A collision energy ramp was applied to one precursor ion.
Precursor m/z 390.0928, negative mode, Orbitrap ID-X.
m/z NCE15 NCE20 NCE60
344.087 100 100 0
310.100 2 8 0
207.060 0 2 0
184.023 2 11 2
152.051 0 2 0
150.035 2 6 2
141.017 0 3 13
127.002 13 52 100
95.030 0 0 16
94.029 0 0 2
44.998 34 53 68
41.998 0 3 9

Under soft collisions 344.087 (C17H15FN3O2S-) leads; under hard collisions 127.002 (C6H4FS-) leads.
Question: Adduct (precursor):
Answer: [M+HCOO]-
Question: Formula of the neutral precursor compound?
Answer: C17H16FN3O2S
Question: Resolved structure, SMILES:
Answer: C(=O)(CSc1ccc(F)cc1)NCc1ccc(-c2ccnn2C)o1
